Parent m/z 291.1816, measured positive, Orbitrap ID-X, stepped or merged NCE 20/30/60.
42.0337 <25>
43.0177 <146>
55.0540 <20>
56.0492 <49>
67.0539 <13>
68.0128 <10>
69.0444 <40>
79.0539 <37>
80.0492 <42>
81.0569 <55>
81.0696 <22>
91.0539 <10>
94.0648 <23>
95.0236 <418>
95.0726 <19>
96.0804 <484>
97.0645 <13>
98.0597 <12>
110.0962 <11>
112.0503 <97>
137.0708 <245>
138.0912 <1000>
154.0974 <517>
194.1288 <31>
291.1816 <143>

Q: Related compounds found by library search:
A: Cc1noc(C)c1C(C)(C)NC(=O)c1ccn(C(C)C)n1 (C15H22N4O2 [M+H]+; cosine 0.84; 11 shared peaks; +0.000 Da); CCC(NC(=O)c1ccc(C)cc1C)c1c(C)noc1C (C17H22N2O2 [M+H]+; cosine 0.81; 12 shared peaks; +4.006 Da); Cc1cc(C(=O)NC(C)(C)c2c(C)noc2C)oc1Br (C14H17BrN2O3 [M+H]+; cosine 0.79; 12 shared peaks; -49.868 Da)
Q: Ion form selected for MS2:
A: [M+H]+
Q: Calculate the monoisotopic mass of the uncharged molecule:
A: 290.1743
Q: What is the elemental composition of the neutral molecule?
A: C15H22N4O2
Q: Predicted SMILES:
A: Cc1noc(C)c1C(C)(C)NC(=O)c1cnn(C(C)C)c1
